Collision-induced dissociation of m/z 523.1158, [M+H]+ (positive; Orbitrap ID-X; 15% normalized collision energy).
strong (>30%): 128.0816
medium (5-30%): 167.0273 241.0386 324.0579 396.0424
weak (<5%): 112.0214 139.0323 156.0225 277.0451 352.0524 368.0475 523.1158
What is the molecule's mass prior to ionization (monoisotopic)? 522.1104
Determine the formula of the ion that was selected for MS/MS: C19H23N8O6S2+
Main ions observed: 396.0424 C14H14N5O5S2+; 324.0579 C12H14N5O2S2+; 241.0386 C8H9N4O3S+; 167.0273 C7H7N2OS+; 128.0816 C5H10N3O+
Label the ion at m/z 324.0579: C12H14N5O2S2+
Which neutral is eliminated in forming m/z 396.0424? C5H9N3O
Elemental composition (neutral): C19H22N8O6S2
From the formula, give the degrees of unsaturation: 13
Likely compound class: Lactams / Beta lactams
Functional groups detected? carboxylic acid; amide; lactam; alcohol; aniline nitrogen; thioether; pyrazole
Any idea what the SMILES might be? C1(=O)C(NC(=O)C(=NOC)c2csc(N)n2)C2SCC(Cn3ccc(=N)n3CCO)=C(C(=O)O)N12
Name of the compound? cefoselisum
